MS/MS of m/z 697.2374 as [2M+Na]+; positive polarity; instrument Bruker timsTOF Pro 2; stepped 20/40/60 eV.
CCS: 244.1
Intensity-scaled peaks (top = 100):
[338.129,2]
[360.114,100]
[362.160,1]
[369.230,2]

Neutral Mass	337.1238
Formula	C16H17F2N3O3
